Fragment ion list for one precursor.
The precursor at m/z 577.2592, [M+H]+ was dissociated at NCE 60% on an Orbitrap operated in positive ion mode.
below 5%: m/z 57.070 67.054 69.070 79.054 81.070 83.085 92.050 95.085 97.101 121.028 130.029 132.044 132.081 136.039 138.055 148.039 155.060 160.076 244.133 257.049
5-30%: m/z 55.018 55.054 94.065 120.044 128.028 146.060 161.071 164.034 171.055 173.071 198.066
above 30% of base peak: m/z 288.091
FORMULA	C30H36N6O4S
SMILES	CCOC(=O)c1cccc(NC(=O)CCCCCCCSc2nnc(Cc3nn(C)c(=O)c4ccccc34)n2C)c1
NAME	IL-15-IN-1
